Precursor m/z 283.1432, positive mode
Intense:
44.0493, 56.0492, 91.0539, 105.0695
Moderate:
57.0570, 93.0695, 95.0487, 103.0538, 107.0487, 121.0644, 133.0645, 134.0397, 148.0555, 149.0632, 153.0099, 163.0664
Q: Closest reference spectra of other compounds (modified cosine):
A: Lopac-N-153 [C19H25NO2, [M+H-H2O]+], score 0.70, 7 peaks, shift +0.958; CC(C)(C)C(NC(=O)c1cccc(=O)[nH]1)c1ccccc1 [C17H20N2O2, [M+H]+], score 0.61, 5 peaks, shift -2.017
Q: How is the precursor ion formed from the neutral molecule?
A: [M+H]+
Q: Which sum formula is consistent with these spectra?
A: C17H18N2O2
Q: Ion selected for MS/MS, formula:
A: C17H19N2O2+
Q: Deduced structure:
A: O=C(NCc1ccccc1)N1CCOc2ccccc2C1
Q: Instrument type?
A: Orbitrap ID-X
Q: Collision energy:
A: NCE 60%
